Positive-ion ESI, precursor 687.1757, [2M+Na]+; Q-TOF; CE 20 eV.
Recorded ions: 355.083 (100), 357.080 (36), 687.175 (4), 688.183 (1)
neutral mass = 332.0928
formula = C17H17ClN2O3
